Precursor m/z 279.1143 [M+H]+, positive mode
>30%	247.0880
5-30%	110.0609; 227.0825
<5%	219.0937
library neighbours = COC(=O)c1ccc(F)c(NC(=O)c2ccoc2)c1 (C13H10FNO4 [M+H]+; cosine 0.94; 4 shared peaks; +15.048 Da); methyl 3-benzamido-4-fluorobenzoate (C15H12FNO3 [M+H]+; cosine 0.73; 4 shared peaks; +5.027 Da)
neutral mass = 278.1067
candidate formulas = C14H15FN2O3 (+1.3 ppm), C14H18ClF3 (+7.6 ppm), C12H15ClN6 (+8.5 ppm), C7H18N8S2 (-9.2 ppm); 29 CHNOPSFCl formulas within 10 ppm
formula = C14H15FN2O3
fragments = 247.0880 C13H12FN2O2+
smiles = C(=O)(OC)c1ccc(F)c(NCc2c(C)noc2C)c1
name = methyl 3-{[(3,5-dimethyl-1,2-oxazol-4-yl)methyl]amino}-4-fluorobenzoate
instrument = Bruker timsTOF Pro 2
collision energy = 20 eV
ccs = 162.4
